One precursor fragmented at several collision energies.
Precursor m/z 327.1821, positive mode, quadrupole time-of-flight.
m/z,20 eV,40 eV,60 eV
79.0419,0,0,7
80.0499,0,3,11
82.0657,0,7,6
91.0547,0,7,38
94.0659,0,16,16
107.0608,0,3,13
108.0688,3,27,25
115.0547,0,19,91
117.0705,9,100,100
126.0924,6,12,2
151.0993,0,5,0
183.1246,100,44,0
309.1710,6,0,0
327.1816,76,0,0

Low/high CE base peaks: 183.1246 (C8H15N4O+) / 117.0705 (C9H9+).
State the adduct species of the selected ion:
[M+H]+
Formula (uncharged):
C18H22N4O2
2D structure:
COC1CN(C(=O)C2Cc3ccccc3C2)CC1c1cn(C)nn1
What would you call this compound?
4-[(3S,4S)-1-(2,3-dihydro-1H-indene-2-carbonyl)-4-methoxypyrrolidin-3-yl]-1-methyl-1H-1,2,3-triazole
